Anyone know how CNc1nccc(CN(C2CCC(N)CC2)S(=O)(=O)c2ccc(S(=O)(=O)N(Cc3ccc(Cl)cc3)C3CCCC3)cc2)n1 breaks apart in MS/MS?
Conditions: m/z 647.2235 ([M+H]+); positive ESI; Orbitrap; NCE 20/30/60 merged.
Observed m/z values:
(56.0493, 4) (C3H6N+)
(79.0539, 8) (C6H7+)
(81.0696, 34) (C6H9+)
(98.0961, 100) (C6H12N+)
(125.0150, 26) (C7H6Cl+)
(137.0820, 8) (C6H9N4+)
(138.0899, 13) (C6H10N4+)
(235.1795, 7)
